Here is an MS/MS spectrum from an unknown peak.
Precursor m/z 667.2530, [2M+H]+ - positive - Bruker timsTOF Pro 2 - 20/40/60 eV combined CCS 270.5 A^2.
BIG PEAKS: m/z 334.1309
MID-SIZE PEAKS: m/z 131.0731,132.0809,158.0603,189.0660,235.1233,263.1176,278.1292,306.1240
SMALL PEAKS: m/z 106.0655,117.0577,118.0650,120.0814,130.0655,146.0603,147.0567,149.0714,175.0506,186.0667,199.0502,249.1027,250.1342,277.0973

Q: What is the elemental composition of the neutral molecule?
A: C18H15N5O2
Q: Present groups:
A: amide; lactam; benzene ring
Q: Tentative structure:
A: Cc1cccc(-n2cc(C(=O)Nc3ccc4c(c3)C(=O)NC4)nn2)c1
